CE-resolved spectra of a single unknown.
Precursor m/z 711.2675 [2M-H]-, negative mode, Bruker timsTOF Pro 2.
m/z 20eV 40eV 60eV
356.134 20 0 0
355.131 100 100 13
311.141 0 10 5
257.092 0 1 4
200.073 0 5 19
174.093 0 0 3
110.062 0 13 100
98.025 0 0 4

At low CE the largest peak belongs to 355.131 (C19H19N2O5-); by high CE, 110.062 (C6H8NO-) is largest.
Formula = C19H20N2O5
Name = 2-methyl-5-({2-[4-(2-oxopyrrolidin-1-yl)phenyl]acetamido}methyl)furan-3-carboxylic acid
Smiles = C1(=O)CCCN1c1ccc(CC(=O)NCc2cc(C(=O)O)c(C)o2)cc1
